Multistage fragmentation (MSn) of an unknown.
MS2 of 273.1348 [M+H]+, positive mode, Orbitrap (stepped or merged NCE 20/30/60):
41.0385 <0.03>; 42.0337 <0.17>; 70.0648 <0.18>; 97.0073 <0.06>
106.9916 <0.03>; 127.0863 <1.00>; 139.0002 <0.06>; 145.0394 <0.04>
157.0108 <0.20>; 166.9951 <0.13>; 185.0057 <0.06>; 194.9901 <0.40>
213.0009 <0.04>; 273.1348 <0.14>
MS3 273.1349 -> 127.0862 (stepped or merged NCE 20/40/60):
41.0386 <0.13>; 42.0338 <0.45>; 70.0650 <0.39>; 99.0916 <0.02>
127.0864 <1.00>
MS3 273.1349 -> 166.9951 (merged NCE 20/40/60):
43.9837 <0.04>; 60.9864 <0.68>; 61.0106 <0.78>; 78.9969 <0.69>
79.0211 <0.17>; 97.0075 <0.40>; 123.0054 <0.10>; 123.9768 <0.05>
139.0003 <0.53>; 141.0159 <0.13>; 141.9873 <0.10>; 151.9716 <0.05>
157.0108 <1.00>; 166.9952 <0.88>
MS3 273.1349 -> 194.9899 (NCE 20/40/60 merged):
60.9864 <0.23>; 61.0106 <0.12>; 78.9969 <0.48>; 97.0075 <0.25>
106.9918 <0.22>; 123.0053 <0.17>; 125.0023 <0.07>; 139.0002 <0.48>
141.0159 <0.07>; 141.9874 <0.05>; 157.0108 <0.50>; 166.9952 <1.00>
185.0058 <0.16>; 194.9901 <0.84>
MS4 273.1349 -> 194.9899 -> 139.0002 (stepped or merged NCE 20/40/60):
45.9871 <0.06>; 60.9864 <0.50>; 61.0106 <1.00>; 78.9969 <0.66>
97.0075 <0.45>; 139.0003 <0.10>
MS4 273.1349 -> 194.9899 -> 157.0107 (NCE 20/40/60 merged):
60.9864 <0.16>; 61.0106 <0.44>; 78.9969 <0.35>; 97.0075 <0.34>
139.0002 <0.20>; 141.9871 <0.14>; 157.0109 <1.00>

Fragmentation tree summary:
C14H17N4O2+ -(C8H6N2O)-> C6H11N2O+
Question: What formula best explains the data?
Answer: C14H16N4O2
Question: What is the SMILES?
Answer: CC1CN(c2nc(-c3ccccc3)no2)CC(=O)N1C
